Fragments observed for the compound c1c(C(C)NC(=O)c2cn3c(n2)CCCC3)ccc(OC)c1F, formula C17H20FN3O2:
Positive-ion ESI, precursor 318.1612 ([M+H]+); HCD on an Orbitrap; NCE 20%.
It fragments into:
major (> 30 %): 153.0710 [C9H10FO+] 166.0976 [C8H12N3O+]
moderate (5–30 %): 167.0816
